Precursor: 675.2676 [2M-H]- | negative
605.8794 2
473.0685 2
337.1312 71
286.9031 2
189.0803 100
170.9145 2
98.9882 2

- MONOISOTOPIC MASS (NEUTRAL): 338.1379
- Formula: C18H18N4O3
- Translate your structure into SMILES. Cc1cc(C)n2ncc(C(=O)NCC(C(=O)O)c3ccccc3)c2n1
- MS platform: Bruker timsTOF Pro 2
- Collision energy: 20/40/60 eV combined
- CCS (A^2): 252.1
